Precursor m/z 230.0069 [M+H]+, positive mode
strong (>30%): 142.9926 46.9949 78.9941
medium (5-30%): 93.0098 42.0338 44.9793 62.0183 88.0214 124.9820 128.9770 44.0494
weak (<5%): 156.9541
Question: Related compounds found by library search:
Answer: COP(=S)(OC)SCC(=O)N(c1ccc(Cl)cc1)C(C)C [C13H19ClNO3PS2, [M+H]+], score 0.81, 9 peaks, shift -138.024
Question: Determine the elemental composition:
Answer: C5H12NO3PS2
Question: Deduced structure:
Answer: CNC(=O)CSP(=S)(OC)OC
Question: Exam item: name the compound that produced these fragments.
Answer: dimethoate
Question: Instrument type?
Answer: Orbitrap ID-X
Question: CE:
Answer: NCE 60
